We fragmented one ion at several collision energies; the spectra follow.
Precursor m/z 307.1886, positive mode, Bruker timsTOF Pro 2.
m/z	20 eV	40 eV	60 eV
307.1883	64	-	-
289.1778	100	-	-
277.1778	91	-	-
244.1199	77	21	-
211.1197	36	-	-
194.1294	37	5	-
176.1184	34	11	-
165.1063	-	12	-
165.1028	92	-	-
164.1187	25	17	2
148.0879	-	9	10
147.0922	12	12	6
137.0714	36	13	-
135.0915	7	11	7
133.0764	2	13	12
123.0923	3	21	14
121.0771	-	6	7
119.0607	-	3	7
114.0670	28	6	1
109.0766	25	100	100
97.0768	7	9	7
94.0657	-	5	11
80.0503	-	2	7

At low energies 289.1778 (C14H21N6O+) dominates the spectrum; 109.0766 (C6H9N2+) does so at high energies.
How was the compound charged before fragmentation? [M+H]+. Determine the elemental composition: C14H22N6O2. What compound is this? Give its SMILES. Cc1nn(C)cc1C1OCCC1NCc1nc(N(C)C)no1. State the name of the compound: 5-({[(2R,3S)-2-(1,3-dimethyl-1H-pyrazol-4-yl)oxolan-3-yl]amino}methyl)-N,N-dimethyl-1,2,4-oxadiazol-3-amine.
